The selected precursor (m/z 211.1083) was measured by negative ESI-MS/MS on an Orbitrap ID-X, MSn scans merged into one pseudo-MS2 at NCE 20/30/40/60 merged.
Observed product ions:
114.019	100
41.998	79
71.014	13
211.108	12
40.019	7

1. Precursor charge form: [M-H]-
2. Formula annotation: C10H16N2O3
3. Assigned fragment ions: 114.019 C4H4NO3-, 71.014 C3H3O2-, 41.998 CNO-, 40.019 C2H2N-
4. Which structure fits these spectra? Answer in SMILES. O=C(O)C(C)NC(=O)N1CC2CCC1C2
